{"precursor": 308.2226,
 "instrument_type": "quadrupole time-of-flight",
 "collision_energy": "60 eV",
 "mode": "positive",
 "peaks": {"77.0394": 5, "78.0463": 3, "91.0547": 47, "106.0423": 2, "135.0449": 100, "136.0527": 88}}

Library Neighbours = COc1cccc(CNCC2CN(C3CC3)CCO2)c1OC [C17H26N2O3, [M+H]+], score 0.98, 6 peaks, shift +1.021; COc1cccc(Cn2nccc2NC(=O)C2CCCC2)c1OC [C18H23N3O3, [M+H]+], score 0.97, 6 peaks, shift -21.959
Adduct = [M+H]+
Formula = C18H29NO3
Diagnostic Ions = 91.0547 = benzyl/tropylium, 77.0394 = phenyl
Name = 4-{[(2,3-dimethoxyphenyl)methyl]amino}-1-(propan-2-yl)cyclohexan-1-ol
Smiles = COc1cccc(CNC2CCC(O)(C(C)C)CC2)c1OC
